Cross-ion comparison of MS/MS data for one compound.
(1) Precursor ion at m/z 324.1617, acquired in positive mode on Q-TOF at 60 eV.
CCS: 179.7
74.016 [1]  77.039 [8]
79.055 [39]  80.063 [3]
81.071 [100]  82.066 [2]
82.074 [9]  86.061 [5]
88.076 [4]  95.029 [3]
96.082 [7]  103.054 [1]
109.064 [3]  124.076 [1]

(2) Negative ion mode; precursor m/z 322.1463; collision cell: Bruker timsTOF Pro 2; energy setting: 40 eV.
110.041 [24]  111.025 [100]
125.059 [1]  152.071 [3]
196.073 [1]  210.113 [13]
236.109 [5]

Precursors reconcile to 323.1544 from 324.1617 as [M+H]+; 323.1536 from 322.1463 as [M-H]-.
{"formula": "C17H22FNO4", "fragments": "from the [M-H]- precursor, 210.113 C11H16NO3-, 152.071 C8H10NO2-, 111.025 C6H4FO-", "smiles": "CC(C)(Oc1ccc(F)cc1)C(=O)NC1CCC(C(=O)O)CC1"}
